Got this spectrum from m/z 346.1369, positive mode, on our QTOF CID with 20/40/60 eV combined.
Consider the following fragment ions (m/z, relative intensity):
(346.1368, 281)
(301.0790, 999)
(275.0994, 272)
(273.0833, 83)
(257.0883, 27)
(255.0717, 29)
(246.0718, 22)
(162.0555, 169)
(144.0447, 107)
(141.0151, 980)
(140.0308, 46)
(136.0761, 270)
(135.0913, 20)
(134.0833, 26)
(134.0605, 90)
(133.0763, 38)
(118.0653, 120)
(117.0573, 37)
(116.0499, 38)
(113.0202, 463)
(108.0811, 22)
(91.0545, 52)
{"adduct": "[M+H]+", "formula": "C18H17F2N3O2", "name": "6-(3,5-difluorobenzamido)-N-ethyl-2,3-dihydro-1H-indole-1-carboxamide", "smiles": "c1c(F)cc(C(=O)Nc2ccc3c(c2)N(C(=O)NCC)CC3)cc1F"}
